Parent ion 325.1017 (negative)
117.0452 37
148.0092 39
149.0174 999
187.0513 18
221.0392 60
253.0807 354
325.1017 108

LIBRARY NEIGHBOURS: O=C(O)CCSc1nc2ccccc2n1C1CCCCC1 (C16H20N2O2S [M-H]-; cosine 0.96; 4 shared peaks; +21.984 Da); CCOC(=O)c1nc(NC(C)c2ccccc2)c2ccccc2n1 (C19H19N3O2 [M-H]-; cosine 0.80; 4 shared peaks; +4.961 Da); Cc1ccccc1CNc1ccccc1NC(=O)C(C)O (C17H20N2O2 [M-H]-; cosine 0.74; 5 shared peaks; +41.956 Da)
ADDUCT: [M-H]-
CANDIDATE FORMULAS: C18H18N2O2S (+0.2 ppm), C11H18N8S2 (-1.9 ppm), C11H21ClFN4O2P (+4.6 ppm); 33 CHNOPSFCl formulas within 5 ppm
FORMULA: C18H18N2O2S
PRECURSOR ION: C18H17N2O2S-
FRAGMENTS: 253.0807 C15H13N2S-, 221.0392 C10H9N2O2S-, 149.0174 C7H5N2S-
GROUPS: carboxylic acid; thioether; benzene ring; imidazole
SMILES: O=C(O)CCn1c(SCCc2ccccc2)nc2ccccc21
INSTRUMENT: Orbitrap ID-X
COLLISION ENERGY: NCE 15/20/30/60 merged
